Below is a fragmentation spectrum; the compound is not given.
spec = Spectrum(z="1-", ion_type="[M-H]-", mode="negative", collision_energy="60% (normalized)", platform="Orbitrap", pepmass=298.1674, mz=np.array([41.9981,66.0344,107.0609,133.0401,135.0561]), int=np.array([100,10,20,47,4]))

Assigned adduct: [M-H]-. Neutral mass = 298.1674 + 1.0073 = 299.1747 Da.
Considering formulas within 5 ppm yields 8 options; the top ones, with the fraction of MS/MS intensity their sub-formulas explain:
C16H21N5O +0.2 ppm, 100%
C8H25N7O3S +2.4 ppm, 55%
C13H22FN5O2 -3.6 ppm, 100%
C15H25NO5 +4.7 ppm, 61%
Rather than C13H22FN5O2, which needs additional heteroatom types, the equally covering C16H21N5O is selected (+0.2 ppm, RDBE 9).
So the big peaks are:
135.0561 C7H7N2O-, loss of C9H13N3
133.0401 C7H5N2O-, loss of C9H15N3
107.0609 C6H7N2-, loss of C10H13N3O
66.0344 C4H4N-, loss of C12H16N4O
41.9981 CNO-, loss of C15H20N4; cyanate
Compound: C1C(Cc2cnn(C)c2)CCN1C(=O)Nc1ccnc(C)c1; Formula: C16H21N5O
